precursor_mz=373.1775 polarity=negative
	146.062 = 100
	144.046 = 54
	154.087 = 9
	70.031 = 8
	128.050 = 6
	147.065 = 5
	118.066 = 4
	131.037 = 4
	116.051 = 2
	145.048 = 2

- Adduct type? [M-H]-
- Monoisotopic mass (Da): 374.1842
- What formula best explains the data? C20H26N2O5
- Assign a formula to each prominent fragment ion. 154.087 C8H12NO2-, 146.062 C9H8NO-, 144.046 C9H6NO-
- Elucidated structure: O=C(O)CCN(CC1CCCO1)C(=O)CCN1C(=O)CCc2ccccc21
- What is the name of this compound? 3-[3-(2-oxo-1,2,3,4-tetrahydroquinolin-1-yl)-N-[(oxolan-2-yl)methyl]propanamido]propanoic acid
- Instrument: Bruker timsTOF Pro 2
- Energy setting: 60 eV
- Collision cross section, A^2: 187.8
